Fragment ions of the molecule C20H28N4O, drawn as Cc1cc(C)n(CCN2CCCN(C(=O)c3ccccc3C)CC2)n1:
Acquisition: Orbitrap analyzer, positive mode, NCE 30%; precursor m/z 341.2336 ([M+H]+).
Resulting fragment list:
119.0487 52 C8H7O+
176.1071 9 C11H14NO+
202.1228 9 C13H16NO+
245.1649 100 C15H21N2O+
341.2339 31 C20H29N4O+
